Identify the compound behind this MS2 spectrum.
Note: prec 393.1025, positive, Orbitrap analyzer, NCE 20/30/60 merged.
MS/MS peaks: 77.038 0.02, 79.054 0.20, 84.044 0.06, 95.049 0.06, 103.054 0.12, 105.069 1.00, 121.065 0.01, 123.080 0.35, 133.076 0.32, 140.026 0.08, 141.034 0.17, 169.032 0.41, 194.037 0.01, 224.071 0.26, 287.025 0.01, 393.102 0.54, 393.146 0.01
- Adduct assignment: [M+H]+
- what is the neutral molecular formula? C19H21ClN2O3S
- Predicted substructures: lactam, sulfonamide, benzene ring, aryl chloride
- Assigned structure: Cc1ccc(S(=O)(=O)NCC2CC(=O)N(c3ccc(Cl)cc3)C2)c(C)c1
